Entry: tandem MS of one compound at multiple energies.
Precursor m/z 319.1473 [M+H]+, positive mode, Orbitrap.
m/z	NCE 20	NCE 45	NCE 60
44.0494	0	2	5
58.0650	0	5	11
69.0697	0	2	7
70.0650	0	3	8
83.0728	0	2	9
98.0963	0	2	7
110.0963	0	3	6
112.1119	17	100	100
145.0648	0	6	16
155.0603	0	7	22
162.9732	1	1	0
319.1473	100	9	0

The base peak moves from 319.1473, C17H23N2O2S+, at the lowest energy to 112.1119, C7H14N+, at the highest.
Question: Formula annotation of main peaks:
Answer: 112.1119 C7H14N+; 58.0650 C3H8N+
Question: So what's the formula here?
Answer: C17H22N2O2S
Question: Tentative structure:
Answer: CN1CCC(CNS(=O)(=O)c2cccc3ccccc23)CC1
